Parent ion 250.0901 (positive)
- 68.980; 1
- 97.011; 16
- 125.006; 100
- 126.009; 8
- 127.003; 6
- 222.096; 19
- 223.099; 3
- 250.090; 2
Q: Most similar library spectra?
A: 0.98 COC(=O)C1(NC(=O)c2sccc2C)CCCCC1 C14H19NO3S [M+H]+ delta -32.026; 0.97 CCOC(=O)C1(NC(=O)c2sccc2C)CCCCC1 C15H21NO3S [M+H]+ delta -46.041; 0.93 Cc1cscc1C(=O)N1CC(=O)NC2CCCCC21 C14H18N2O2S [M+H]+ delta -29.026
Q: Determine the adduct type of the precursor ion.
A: [M+H-NH3]+
Q: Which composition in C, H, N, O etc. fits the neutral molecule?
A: C13H18N2O2S
Q: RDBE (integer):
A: 6
Q: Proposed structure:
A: Cc1cscc1C(=O)N(C)C1(C(N)=O)CCCC1
Q: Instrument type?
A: Bruker timsTOF Pro 2
Q: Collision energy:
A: stepped 20/40/60 eV
Q: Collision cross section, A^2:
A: 152.3
